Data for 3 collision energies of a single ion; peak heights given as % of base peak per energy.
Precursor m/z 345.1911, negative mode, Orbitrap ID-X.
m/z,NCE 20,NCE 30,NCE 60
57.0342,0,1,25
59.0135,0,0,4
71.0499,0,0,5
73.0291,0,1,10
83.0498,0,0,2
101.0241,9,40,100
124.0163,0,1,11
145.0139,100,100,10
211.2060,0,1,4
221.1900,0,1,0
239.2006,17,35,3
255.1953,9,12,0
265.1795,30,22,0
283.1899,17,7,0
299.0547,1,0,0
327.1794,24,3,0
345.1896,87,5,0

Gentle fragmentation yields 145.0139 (C5H5O5-) as the main ion, while stronger fragmentation makes 101.0241 (C4H5O3-) the main ion.
ADDUCT	[M-H]-
FRAGMENTS	327.1794 C17H27O6-; 283.1899 C16H27O4-; 265.1795 C16H25O3-; 255.1953 C15H27O3-; 239.2006 C15H27O2-; 145.0139 C5H5O5-; 124.0163 C6H4O3-; 101.0241 C4H5O3-
FORMULA	C17H30O7
CLASS	Organic acids and derivatives > Carboxylic acids and derivatives > Tricarboxylic acids and derivatives
SMILES	CCCCCCCCCCC(C(=O)O)C(O)(CCC(=O)O)C(=O)O
NAME	(3S,4S)-3-hydroxytetradecane-1,3,4-tricarboxylic acid
